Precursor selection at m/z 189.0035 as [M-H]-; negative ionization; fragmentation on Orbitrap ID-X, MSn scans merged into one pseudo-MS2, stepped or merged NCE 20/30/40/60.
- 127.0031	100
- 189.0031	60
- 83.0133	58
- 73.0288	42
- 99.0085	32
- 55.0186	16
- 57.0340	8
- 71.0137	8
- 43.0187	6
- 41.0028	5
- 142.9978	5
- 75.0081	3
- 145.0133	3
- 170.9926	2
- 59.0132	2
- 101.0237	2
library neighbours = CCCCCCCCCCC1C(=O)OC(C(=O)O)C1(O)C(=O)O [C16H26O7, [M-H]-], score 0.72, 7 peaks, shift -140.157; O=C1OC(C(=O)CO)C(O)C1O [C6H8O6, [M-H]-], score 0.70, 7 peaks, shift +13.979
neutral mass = 190.0114
candidate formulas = C4H8F2O4S (-1.9 ppm), C5HF3N4O (+2.8 ppm), C6H6O7 (-3.0 ppm); 5 CHNOPSFCl formulas within 5 ppm
formula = C6H6O7
fragments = 127.0031 C5H3O4-, 99.0085 C4H3O3-, 83.0133 C4H3O2-, 73.0288 C3H5O2-, 55.0186 C3H3O-
class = Organic acids and derivatives / Carboxylic acids and derivatives
groups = carboxylic acid, lactone, alcohol
name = Garcinia lactone
smiles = O=C1CC(O)(C(=O)O)C(C(=O)O)O1
main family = Clusiaceae
